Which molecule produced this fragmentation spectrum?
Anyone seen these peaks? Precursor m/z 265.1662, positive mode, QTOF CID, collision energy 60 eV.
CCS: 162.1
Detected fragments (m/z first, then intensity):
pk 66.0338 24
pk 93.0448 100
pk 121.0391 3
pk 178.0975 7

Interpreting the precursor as [M+H]+ gives M = 265.1662 - 1.0073, i.e. 264.1589 Da.
We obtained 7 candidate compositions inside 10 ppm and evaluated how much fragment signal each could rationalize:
C13H20N4O2 +1.1 ppm, 100%
C8H21ClN8 +4.4 ppm, 5%
C11H25N2O3P -5.1 ppm, 5%
The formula C13H20N4O2 best accounts for the observed fragments, at +1.1 ppm and RDBE 6.
Taking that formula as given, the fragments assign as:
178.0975 C9H12N3O+, loss of morpholine (C4H9NO)
121.0391 C6H5N2O+, loss of C7H16N2O
93.0448 C5H5N2+, loss of C8H16N2O2
66.0338 C4H4N+, loss of C9H17N3O2
The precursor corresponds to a C13H20N4O2 species with structure Cc1cnc(C(=O)N(C)CCN2CCOCC2)cn1.
Remember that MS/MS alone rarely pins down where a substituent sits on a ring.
